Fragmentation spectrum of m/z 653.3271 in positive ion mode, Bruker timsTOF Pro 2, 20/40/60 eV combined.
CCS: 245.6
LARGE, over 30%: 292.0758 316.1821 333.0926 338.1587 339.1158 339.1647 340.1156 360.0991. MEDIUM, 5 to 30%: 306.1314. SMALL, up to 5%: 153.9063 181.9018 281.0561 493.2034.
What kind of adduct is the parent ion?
[2M+Na]+
exact_mass_neutral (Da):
315.1695
Which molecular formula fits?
C16H21N5O2
Ring/double-bond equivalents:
9
